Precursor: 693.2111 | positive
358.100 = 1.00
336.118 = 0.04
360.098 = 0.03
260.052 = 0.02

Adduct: [2M+Na]+
Formula: C16H18FN3O2S
Smiles: Cc1ccc(F)c(N2CCCC(SCc3noc(C)n3)C2=O)c1
Instrument: Bruker timsTOF Pro 2
Collision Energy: 40 eV
Ccs: 241.9
